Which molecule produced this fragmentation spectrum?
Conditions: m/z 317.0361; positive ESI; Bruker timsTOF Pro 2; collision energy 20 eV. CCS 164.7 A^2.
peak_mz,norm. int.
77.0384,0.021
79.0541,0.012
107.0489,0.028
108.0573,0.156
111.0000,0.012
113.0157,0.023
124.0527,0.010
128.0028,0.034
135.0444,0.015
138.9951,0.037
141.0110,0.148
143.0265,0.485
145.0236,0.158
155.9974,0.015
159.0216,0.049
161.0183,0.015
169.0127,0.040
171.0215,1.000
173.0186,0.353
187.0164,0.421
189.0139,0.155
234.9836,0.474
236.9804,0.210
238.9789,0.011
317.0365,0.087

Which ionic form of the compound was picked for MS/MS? [M+H]+. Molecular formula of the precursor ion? C12H14ClN2O4S+. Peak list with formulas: 234.9836 C8H8ClO4S+, 143.0265 C7H8ClO+, 138.9951 C7H4ClO+. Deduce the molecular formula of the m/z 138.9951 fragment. C7H4ClO+. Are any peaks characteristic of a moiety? 77.0384 = phenyl. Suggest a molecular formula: C12H13ClN2O4S. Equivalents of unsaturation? 7. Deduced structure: COc1cc(S(=O)(=O)n2ccc(C)n2)c(OC)cc1Cl. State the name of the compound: 1-(4-chloro-2,5-dimethoxybenzenesulfonyl)-3-methyl-1H-pyrazole.
